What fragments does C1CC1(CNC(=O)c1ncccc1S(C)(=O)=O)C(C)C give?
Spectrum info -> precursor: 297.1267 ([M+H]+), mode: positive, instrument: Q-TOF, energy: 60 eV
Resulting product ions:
68.050 [13] [C4H6N+]
78.034 [13] [C5H4N+]
80.050 [100] [C5H6N+]
82.029 [24]
83.037 [14]
92.050 [29] [C6H6N+]
93.022 [10]
94.029 [23] [C5H4NO+]
98.006 [73] [C4H4NS+]
100.022 [27] [C4H6NS+]
108.045 [65] [C6H6NO+]
128.017 [14] [C5H6NOS+]
Collision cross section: 168.0
